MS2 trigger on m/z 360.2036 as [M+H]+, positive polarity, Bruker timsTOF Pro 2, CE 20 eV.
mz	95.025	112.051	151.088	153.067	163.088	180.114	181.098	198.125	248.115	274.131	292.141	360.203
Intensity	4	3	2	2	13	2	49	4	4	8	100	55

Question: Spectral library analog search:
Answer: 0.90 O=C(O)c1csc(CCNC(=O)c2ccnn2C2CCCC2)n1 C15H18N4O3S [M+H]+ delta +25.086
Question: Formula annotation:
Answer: C18H25N5O3
Question: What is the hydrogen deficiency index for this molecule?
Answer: 9
Question: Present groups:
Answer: amide, pyrazole
Question: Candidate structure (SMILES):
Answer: CCn1cc(OC2COCC2NC(=O)c2ccnn2CC2CCC2)cn1
